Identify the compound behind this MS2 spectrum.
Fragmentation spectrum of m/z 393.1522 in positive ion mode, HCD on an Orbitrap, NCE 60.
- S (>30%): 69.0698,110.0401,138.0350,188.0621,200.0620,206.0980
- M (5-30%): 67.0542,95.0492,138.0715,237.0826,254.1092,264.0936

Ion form [M+H]+; neutral M computed as 393.1522 - 1.0073 = 392.1449.
Candidates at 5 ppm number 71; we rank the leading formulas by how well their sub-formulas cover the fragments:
C16H26ClFN4O2S +0.1 ppm, 100%
C22H18F2N4O +0.1 ppm, 100%
C19H19F3N4O2 -2.8 ppm, 97%
C24H22ClFN2 -1.6 ppm, 94%
Candidate C22H18F2N4O preferred (+0.1 ppm, RDBE 15); candidates such as C16H26ClFN4O2S achieve the same coverage only with more heteroatom kinds.
Subformula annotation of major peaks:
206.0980 C12H13FNO+, loss of C10H6FN3
188.0621 C10H7FN3+, loss of C12H12FNO
138.0350 C7H5FNO+, loss of C15H14FN3
110.0401 C6H5FN+, loss of C16H14FN3O
69.0698 C5H9+, loss of C17H10F2N4O
Likely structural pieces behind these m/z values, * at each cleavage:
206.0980 *CCC(CC*)C(=O)Nc1ccc(F)cc1
188.0621 *N(*)c1c(C#N)cnc2ccc(F)cc12
138.0350 *C(=O)Nc1ccc(F)cc1
110.0401 *Nc1ccc(F)cc1
Compound: N#Cc1cnc2ccc(F)cc2c1N1CCC(C(=O)Nc2ccc(F)cc2)CC1; Formula: C22H18F2N4O
